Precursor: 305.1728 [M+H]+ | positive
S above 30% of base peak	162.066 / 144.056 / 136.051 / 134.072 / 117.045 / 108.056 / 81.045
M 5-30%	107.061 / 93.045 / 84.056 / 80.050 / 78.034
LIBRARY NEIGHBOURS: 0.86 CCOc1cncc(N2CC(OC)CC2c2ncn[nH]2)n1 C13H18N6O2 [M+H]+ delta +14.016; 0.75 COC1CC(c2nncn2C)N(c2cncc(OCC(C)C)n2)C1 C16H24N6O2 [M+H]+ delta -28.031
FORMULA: C14H20N6O2
PRECURSOR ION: C14H21N6O2+
SMILES: CCOc1cncc(N2CC(OC)CC2c2nc(C)n[nH]2)n1
INSTRUMENT: Bruker timsTOF Pro 2
COLLISION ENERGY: 60 eV
CCS: 175.1
